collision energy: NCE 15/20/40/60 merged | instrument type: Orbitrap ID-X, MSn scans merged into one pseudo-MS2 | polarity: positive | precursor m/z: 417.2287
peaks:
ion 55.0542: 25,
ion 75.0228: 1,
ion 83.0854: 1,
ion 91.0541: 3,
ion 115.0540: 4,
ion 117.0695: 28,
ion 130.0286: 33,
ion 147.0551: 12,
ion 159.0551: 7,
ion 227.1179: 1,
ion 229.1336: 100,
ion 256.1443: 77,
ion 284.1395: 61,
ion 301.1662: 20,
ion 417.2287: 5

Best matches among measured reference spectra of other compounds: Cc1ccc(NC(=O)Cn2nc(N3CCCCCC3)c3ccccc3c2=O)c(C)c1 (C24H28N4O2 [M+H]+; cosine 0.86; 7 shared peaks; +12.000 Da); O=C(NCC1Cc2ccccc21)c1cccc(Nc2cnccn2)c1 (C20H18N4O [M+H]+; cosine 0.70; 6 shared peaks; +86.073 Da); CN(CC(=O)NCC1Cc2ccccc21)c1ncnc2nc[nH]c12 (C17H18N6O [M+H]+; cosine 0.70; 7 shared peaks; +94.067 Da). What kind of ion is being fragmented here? [M+H]+. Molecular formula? C25H28N4O2. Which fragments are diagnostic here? 91.0541 = benzyl/tropylium. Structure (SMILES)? O=C(Cn1nc(N2CCCCCC2)c2ccccc2c1=O)NC1CCc2ccccc21. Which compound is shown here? 2-[4-(AZEPAN-1-YL)-1-OXO-1,2-DIHYDROPHTHALAZIN-2-YL]-N-(2,3-DIHYDRO-1H-INDEN-1-YL)ACETAMIDE.
